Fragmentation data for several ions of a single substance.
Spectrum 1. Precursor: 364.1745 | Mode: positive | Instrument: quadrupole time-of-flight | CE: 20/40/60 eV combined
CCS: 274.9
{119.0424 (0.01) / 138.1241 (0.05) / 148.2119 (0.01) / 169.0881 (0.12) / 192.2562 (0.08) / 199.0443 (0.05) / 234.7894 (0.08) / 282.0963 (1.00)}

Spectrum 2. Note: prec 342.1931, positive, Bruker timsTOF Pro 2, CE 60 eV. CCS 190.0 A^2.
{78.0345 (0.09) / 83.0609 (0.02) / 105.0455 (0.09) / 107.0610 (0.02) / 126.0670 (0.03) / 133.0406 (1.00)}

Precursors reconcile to 341.1853 from 364.1745 as [M+Na]+, 341.1858 from 342.1931 as [M+H]+.
{"formula": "C18H23N5O2", "fragments": "from the [M+H]+ precursor, 133.0406 C7H5N2O+, 105.0455 C6H5N2+, 78.0345 C5H4N+", "name": "5-cyano-N-(2-cyclohexyl-1,5-dimethyl-3-oxo-2,3-dihydro-1H-pyrazol-4-yl)-1-methyl-1H-pyrrole-2-carboxamide", "smiles": "Cc1c(NC(=O)c2ccc(C#N)n2C)c(=O)n(C2CCCCC2)n1C"}
